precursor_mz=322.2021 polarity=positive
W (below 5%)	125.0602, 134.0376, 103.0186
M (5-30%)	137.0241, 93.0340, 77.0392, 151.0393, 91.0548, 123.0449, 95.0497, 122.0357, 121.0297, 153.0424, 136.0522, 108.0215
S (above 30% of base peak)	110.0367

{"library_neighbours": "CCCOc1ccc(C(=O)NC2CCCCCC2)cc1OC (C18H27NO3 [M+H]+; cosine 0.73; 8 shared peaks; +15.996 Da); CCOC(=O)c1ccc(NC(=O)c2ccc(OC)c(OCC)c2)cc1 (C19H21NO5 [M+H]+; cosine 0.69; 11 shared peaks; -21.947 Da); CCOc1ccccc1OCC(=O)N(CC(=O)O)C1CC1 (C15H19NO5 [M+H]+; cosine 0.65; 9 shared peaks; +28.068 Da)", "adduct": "[M+H]+", "candidate_formulas": "C11H27N7O2S (+0.4 ppm), C19H23N5 (-1.6 ppm), C18H27NO4 (+2.5 ppm), C13H28ClN5O2 (+5.2 ppm), C11H24FN7O3 (+7.3 ppm); 15 CHNOPSFCl formulas within 10 ppm", "formula": "C18H27NO4", "fragments": "151.0393 C8H7O3+; 123.0449 C7H7O2+; 122.0357 C7H6O2+; 121.0297 C7H5O2+; 95.0497 C6H7O+; 93.0340 C6H5O+; 91.0548 C7H7+; 77.0392 C6H5+", "rdbe": "6", "smiles": "COc1ccc(C(=O)NC2CCCCCCC2)cc1OCCO", "instrument": "Bruker timsTOF Pro 2", "collision_energy": "60 eV", "ccs": "185.0"}
